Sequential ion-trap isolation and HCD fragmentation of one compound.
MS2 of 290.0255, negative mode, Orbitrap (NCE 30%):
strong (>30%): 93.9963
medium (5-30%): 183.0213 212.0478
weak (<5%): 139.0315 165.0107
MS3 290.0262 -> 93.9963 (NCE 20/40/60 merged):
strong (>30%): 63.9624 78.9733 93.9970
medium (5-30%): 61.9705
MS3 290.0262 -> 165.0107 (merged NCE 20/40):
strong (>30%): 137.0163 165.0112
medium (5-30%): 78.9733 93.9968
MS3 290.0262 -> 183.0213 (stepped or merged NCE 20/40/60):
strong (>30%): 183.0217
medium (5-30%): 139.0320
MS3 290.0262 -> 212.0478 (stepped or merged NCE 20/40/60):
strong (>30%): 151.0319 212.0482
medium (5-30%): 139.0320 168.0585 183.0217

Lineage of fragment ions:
C11H13ClNO4S- -(C10H9ClO2)-> CH4NO2S-
C11H13ClNO4S- -(C2H7NO3S)-> C9H6ClO-
C11H13ClNO4S- -(C2H5NO2S)-> C9H8ClO2-
C11H13ClNO4S- -(CH2O2S)-> C10H11ClNO2-
Ion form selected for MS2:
[M-H]-
Provide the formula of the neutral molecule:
C11H14ClNO4S
Candidate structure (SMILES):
CS(=O)(=O)NCC(Cc1ccc(Cl)cc1)C(=O)O
Name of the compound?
2-[(4-chlorophenyl)methyl]-3-methanesulfonamidopropanoic acid
